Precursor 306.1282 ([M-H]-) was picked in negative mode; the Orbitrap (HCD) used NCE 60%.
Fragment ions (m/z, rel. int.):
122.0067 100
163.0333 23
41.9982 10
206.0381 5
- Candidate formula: C15H21N3O2S
- Interpreted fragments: 163.0333 C8H7N2S-, 41.9982 CNO-
- List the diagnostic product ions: 41.9982 = cyanate
- Unsaturation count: 7
- What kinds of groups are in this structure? amide; alcohol; thiazole
- Can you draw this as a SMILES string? Cc1nc(-c2c[nH]c(C(=O)NC(C)(C)C(C)(C)O)c2)cs1
